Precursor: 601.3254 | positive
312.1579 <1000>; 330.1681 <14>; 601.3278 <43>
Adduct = [2M+Na]+
Neutral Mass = 289.1678
Formula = C17H23NO3
Fragments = 312.1579 C17H23NNaO3+
Rdbe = 7
Instrument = Bruker timsTOF Pro 2
Collision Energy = 20/40/60 eV combined
Ccs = 255.0
